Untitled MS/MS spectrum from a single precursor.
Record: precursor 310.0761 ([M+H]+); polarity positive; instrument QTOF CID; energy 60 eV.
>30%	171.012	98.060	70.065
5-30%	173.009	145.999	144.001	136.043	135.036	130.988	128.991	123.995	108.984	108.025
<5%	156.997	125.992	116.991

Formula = C14H13ClFN3O2
Smiles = O=C1CCCC(Cc2nc(-c3cccc(Cl)c3F)no2)N1
